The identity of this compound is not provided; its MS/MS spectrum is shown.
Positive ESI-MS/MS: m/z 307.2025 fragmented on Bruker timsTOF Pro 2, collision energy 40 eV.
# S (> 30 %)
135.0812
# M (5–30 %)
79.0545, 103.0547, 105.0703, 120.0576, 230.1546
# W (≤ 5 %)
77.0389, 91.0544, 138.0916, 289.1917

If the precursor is [M+H]+, then M = 307.2025 - 1.0073 = 306.1952 Da.
Only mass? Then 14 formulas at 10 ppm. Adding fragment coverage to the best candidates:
C17H26N2O3 +2.9 ppm, 99%
C15H23FN6 -5.2 ppm, 25%
C11H27N6O2P +6.2 ppm, 12%
C15H23FN6 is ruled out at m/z 135.0812, a fragment that C17H26N2O3 explains as C9H11O+.
Formula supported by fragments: C17H26N2O3, +2.9 ppm, RDBE 6.
Fragments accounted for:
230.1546 C15H20NO+, loss of C2H7NO2
135.0812 C9H11O+, loss of C8H16N2O2
120.0576 C8H8O+, loss of C9H19N2O2
105.0703 C8H9+, loss of C9H18N2O3
103.0547 C8H7+, loss of C9H20N2O3
Hence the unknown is CNC(=O)CC1(O)CCCN(CCc2ccc(OC)cc2)C1, corresponding to C17H26N2O3.
